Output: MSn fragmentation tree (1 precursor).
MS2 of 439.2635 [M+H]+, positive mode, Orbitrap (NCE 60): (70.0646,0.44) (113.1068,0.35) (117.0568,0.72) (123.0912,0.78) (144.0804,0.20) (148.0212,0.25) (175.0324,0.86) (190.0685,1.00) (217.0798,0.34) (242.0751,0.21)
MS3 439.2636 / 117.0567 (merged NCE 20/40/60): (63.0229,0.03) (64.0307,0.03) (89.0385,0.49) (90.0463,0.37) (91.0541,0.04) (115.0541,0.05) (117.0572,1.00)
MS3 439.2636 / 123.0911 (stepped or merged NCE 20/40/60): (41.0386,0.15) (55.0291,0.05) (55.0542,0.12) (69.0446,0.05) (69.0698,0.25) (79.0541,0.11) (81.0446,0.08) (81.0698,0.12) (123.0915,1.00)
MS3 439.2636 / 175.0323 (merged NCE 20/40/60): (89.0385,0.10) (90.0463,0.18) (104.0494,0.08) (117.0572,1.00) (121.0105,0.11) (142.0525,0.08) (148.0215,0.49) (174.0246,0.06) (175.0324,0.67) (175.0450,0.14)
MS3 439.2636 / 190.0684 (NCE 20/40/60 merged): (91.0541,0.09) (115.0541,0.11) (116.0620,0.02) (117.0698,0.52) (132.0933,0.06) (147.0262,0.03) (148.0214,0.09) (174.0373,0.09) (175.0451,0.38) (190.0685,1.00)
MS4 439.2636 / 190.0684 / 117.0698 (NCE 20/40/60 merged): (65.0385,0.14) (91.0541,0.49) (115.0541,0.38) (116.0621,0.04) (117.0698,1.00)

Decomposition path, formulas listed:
C24H35N6S+, minus C17H24N4S gives C7H11N2+
{"formula": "C24H34N6S", "smiles": "CC(C)c1ccc(-c2cn3nc(N4CCC(CN5CCN(C)CC5)CC4)sc3n2)cc1"}
